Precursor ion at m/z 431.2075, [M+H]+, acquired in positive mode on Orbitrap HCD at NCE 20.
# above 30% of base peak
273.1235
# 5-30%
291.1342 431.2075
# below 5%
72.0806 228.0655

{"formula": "C25H26N4O3", "precursor_ion": "C25H27N4O3+", "fragments": "273.1235 C15H17N2O3+", "groups": "lactam; ketone; tertiary amine; benzene ring; pyrazole", "smiles": "Cc1c(C(O)=C2C(=O)C(=O)N(CCN(C)C)C2c2ccccc2)cnn1-c1ccccc1"}
